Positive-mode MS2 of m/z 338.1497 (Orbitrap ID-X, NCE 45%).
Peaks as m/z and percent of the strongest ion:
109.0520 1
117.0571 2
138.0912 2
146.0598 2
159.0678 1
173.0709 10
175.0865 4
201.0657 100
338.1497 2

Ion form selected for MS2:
[M+H]+
Which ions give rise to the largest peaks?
201.0657 C11H9N2O2+; 175.0865 C10H11N2O+; 173.0709 C10H9N2O+
Anyone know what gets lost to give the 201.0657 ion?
C8H11NO
Which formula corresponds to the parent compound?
C19H19N3O3
Translate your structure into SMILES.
c1cc(OCC)ccc1NC(=O)NCc1ccnc(-c2ccco2)c1
